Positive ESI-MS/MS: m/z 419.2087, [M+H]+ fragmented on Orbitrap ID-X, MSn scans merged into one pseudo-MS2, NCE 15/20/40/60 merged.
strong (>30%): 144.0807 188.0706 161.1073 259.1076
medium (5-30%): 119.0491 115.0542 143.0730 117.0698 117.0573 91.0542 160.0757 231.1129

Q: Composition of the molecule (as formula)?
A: C24H26N4O3
Q: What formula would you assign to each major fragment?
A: 259.1076 C14H15N2O3+, 188.0706 C11H10NO2+, 161.1073 C10H13N2+, 144.0807 C10H10N+, 115.0542 C9H7+
Q: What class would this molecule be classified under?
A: Carboxylic acids and derivatives
Q: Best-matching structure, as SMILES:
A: COc1ccc2c(c1)cc(C(=O)NC(C)C(=O)NCCc1c[nH]c3ccccc13)n2C
